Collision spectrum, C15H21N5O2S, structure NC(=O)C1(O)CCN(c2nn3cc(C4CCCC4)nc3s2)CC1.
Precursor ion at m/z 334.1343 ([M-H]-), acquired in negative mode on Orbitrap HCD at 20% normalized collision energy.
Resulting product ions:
HIGH (>30%): 168.077, 334.134 [C15H20N5O2S-]
MID (5-30%): 165.049, 207.070 [C9H11N4S-], 289.112 [C14H17N4OS-]
